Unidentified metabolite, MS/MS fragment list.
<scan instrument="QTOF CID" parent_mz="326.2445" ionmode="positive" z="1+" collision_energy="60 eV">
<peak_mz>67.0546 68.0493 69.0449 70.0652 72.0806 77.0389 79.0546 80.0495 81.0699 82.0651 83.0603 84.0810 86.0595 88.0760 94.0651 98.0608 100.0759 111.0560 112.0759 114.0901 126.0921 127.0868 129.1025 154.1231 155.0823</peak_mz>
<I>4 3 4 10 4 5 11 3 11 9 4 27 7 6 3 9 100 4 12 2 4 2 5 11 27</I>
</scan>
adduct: [M+H]+
formula: C17H31N3O3
smiles: O1CCN(C2CN(C(=O)NCC3(COC)CCC3)CC2C)CC1
